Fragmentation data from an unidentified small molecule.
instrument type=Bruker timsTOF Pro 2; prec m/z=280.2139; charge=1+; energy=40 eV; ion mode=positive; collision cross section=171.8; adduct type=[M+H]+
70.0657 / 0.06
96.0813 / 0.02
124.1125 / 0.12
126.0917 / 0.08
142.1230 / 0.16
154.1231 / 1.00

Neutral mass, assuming [M+H]+: 280.2139 - 1.0073 = 279.2066 Da.
For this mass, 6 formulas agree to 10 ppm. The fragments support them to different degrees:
C11H26FN5O2 -1.5 ppm, 15%
C14H25N5O +2.6 ppm, 100%
C12H30N3O2P -3.4 ppm, 15%
Note: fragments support C14H25N5O best. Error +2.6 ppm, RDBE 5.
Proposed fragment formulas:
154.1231 C9H16NO+, loss of C5H10N4
142.1230 C8H16NO+, loss of C6H10N4
126.0917 C7H12NO+, loss of C7H14N4
124.1125 C8H14N+, loss of C6H12N4O
70.0657 C4H8N+, loss of C10H18N4O
Cleavage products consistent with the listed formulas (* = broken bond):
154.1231 *CN1CC(C)OC2(CCC2)C1
142.1230 *N1CC(C)OC2(CCC2)C1
126.0917 *C1CN(*)CC2(CCC2)O1
Identity: 8-[(1-tert-butyl-1H-1,2,3,4-tetrazol-5-yl)methyl]-6-methyl-5-oxa-8-azaspiro[3.5]nonane, C14H25N5O, structure CC1CN(Cc2nnnn2C(C)(C)C)CC2(CCC2)O1.
